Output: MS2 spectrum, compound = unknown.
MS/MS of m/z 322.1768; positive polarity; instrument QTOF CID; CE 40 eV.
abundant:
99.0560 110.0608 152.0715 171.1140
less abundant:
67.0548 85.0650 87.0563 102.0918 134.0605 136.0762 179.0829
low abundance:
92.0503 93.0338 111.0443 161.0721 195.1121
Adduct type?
[M+H]+
How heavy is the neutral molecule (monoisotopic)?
321.1689
Identify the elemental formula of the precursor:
C16H24N3O4+
Annotate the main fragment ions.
179.0829 C9H11N2O2+; 171.1140 C8H15N2O2+; 152.0715 C8H10NO2+; 110.0608 C6H8NO+; 102.0918 C5H12NO+; 99.0560 C4H7N2O+; 87.0563 C3H7N2O+; 85.0650 C5H9O+
Determine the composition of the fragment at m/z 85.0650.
C5H9O+
Loss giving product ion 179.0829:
C7H13NO2
Which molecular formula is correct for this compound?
C16H23N3O4
Unsaturation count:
7
Functional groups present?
amide, urea, benzene ring
Proposed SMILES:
CC(=O)Nc1cccc(OCCNC(=O)NC2CCOCC2)c1
What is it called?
N-[3-(2-{[(oxan-4-yl)carbamoyl]amino}ethoxy)phenyl]acetamide
